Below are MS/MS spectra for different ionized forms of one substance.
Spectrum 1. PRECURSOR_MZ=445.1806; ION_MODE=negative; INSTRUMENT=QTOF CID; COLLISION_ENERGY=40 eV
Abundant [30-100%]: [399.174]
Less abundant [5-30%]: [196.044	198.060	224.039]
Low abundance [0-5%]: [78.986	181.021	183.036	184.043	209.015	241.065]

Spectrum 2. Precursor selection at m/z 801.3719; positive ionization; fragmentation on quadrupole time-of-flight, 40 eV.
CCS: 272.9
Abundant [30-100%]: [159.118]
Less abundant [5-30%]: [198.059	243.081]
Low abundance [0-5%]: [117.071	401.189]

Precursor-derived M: 400.1824 from 445.1806 as [M+HCOO]-; 400.1823 from 801.3719 as [2M+H]+.
formula	C22H28N2O3S
fragments	from the [M+HCOO]- precursor, 399.174 C22H27N2O3S-; 224.039 C10H10NO3S-; 198.060 C9H12NO2S-; 196.044 C9H10NO2S-; 181.021 C8H7NO2S-
smiles	Cc1ccc(S(C)(=O)=O)cc1NCC(=O)NC(C)c1ccc2c(c1)CCCC2
